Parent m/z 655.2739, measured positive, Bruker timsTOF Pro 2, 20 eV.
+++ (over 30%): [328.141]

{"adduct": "[2M+H]+", "formula": "C16H17N5O3", "fragments": "328.141 C16H18N5O3+", "rdbe": "11"}
